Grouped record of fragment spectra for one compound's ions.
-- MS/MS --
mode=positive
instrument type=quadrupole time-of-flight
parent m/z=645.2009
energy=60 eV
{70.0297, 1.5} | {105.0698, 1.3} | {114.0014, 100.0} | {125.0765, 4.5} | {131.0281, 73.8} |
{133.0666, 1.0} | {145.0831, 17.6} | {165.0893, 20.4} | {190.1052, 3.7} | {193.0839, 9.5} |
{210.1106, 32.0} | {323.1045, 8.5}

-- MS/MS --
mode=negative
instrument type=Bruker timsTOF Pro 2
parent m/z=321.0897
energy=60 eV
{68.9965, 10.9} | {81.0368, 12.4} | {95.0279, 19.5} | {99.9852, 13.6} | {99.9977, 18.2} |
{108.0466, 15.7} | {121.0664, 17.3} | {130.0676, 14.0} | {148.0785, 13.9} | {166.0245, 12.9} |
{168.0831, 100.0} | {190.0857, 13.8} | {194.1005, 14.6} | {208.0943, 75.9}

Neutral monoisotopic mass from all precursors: 322.0968 from 645.2009 as [2M+H]+, 322.0970 from 321.0897 as [M-H]-.
formula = C13H17F3N2O2S
fragments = from the [M-H]- precursor, 190.0857 C9H11F3N-; 168.0831 C9H11FNO-; 121.0664 C8H9O-; 99.9852 C3H2NOS-; 68.9965 CF3-
name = N-[(2-oxo-2,3-dihydro-1,3-thiazol-4-yl)methyl]-2-[4-(trifluoromethyl)cyclohexyl]acetamide
smiles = O=C(CC1CCC(C(F)(F)F)CC1)NCc1csc(=O)[nH]1
